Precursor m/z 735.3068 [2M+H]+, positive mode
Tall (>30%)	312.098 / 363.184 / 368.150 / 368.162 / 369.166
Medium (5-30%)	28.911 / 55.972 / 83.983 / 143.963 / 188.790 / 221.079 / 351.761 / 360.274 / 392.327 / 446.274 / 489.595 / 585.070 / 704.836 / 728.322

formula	C18H20F3N3O2
precursor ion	C36H41F6N6O4+
smiles	CC(C)(C)n1ncc(C(=O)N2CC(CO)c3ccccc32)c1C(F)(F)F
instrument	Bruker timsTOF Pro 2
collision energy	20/40/60 eV combined
ccs	246.4
